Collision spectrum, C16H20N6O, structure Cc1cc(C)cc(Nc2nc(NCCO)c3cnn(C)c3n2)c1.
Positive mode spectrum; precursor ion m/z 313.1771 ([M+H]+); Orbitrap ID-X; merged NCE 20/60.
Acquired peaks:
44.0494 10 C2H6N+
105.0697 4 C8H9+
106.0775 6 C8H10+
120.0806 6 C8H10N+
123.0663 14
124.0504 11
130.0650 8
167.0926 8
252.1241 16 C14H14N5+
253.1085 5
295.1665 5 C16H19N6+
313.1767 100 C16H21N6O+
